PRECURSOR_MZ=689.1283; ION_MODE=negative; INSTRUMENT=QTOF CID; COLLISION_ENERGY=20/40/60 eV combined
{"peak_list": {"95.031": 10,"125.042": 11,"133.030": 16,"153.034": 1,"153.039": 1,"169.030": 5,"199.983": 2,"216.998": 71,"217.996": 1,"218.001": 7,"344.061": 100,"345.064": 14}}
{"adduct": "[2M-H]-", "neutral_mass": "345.0682", "formula": "C14H16FNO6S", "fragments": "344.061 C14H15FNO6S-; 216.998 C8H6FO4S-", "smiles": "COC(=O)c1c(F)cccc1S(=O)(=O)N1CCCC1(C)C(=O)O"}
